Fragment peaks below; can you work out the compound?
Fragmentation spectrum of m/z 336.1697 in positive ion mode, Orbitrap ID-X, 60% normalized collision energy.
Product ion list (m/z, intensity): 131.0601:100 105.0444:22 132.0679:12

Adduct [M+H]+ -> M = 336.1697 - 1.0073 = 335.1624 Da
18 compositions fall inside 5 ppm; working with C20H21N3O2 (-2.8 ppm; RDBE 12).
Annotated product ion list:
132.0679 C8H8N2+, loss of C12H14NO2
131.0601 C8H7N2+, loss of C12H15NO2
Structural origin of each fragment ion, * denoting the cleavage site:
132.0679 *Cc1cn2ccccc2n1
131.0601 *Cc1cn2ccccc2n1
Formula C20H21N3O2 - structure O=C(Nc1cccc(OCc2cn3ccccc3n2)c1)C1CCCC1.
